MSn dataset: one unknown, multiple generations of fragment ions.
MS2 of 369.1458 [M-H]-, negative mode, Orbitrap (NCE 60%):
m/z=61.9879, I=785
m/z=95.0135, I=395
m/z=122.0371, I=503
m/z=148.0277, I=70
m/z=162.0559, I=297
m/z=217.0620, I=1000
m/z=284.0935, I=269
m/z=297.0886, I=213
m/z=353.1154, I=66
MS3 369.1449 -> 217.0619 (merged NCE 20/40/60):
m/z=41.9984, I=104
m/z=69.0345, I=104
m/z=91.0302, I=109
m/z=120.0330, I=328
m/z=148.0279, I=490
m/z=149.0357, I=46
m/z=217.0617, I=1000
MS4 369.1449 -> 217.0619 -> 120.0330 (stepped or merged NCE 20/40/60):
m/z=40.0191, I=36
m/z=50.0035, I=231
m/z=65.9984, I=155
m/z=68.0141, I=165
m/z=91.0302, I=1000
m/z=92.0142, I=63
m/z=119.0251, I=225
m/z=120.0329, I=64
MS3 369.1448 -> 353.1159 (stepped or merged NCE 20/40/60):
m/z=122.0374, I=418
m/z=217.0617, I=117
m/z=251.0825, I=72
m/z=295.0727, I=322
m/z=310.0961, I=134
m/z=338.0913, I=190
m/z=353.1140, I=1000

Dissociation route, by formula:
C20H21N2O5- -(C9H12O2)-> C11H9N2O3-
C20H21N2O5- -(CH4)-> C19H17N2O5-
Which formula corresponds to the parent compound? C20H22N2O5
Connectivity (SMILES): COc1cc(OC)cc(C(=O)Nc2ccc(N3CCCC3=O)c(OC)c2)c1
